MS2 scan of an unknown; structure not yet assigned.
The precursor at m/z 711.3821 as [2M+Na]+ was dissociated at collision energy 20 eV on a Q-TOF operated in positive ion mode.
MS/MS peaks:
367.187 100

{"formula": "C17H24N6O2", "groups": "amide, tertiary amine, piperidine, pyrimidine", "smiles": "CCCc1noc(C(C)N2CCC(C(=O)Nc3ncccn3)CC2)n1"}
